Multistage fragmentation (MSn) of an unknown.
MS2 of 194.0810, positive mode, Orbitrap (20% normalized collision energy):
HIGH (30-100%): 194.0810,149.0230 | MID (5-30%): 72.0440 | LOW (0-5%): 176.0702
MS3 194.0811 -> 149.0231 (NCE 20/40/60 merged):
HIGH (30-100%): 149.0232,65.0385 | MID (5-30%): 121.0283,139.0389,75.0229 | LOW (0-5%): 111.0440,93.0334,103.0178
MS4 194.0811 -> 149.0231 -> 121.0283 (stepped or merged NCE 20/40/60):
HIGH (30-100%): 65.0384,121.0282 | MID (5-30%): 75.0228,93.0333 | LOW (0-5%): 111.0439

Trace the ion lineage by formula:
C10H12NO3+ -(C2H7N)-> C8H5O3+ -(CO)-> C7H5O2+
1. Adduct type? [M+H]+
2. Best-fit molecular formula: C10H11NO3
3. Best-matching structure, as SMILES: CN(C)C(=O)c1cccc(C(=O)O)c1
